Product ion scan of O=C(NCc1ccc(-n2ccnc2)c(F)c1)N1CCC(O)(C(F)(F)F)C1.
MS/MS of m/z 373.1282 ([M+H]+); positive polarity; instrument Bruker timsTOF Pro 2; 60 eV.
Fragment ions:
(148.056 22) (156.069 5) [C10H8N2+] (162.059 6) [C9H7FN2+] (163.066 3) [C9H8FN2+] (175.067 7) [C10H8FN2+] (176.075 100) [C10H9FN2+] (177.073 10) (218.073 79) [C11H9FN3O+]
